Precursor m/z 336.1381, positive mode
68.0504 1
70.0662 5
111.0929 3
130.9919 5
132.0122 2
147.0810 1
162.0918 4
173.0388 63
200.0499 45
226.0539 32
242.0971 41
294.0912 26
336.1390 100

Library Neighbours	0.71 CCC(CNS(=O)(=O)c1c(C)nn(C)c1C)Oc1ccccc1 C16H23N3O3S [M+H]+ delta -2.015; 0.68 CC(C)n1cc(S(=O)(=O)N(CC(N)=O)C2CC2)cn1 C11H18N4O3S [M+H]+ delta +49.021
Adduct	[M+H]+
Candidate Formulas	C11H24F2NO6P (-0.3 ppm), C16H21N3O3S (+1.4 ppm), C18H22ClNO3 (+6.0 ppm); 57 CHNOPSFCl formulas within 10 ppm
Formula	C16H21N3O3S
Smiles	CC(C)n1cc(S(=O)(=O)N2CCC(Oc3ccccc3)C2)cn1
Instrument	Bruker timsTOF Pro 2
Collision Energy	20 eV
Ccs	174.1
